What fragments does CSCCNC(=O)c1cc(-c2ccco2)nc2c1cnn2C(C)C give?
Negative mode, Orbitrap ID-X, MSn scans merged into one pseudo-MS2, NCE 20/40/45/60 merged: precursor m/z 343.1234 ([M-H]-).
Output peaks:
large (30-100%)	343.1234 [C17H19N4O2S-] 226.0985 [C13H12N3O-]
medium (5-30%)	184.0515 [C10H6N3O-] 183.0435 [C10H5N3O-] 155.0490 [C9H5N3-] 46.9956 [CH3S-]
small (0-5%)	186.0304 185.0719 184.0641 182.0358 [C10H4N3O-] 83.0610
